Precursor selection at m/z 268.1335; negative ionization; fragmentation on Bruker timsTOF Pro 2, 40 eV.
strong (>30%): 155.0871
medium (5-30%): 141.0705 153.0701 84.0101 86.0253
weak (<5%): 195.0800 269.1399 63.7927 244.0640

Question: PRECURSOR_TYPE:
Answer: [M-H]-
Question: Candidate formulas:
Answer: C10H16FN7O (+2.7 ppm), C17H19NO2 (-3.0 ppm), C7H20FN7OS (-9.8 ppm); 19 CHNOPSFCl formulas within 10 ppm
Question: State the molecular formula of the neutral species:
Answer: C17H19NO2
Question: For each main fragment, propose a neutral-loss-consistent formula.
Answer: 155.0871 C12H11-; 153.0701 C12H9-; 141.0705 C11H9-; 86.0253 C3H4NO2-; 84.0101 C3H2NO2-
Question: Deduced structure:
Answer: c1cccc2ccc(C(C)N(CC(=O)O)C3CC3)cc12
